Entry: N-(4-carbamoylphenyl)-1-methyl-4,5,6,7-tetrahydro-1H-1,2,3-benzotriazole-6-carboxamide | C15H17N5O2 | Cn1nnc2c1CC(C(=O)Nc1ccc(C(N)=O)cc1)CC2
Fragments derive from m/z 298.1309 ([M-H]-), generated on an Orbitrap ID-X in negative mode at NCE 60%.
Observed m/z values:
41.998 , 40.5 CNO-;
92.050 , 100.0 C6H6N-;
117.045 , 14.1 C7H5N2-;
135.056 , 62.3 C7H7N2O-
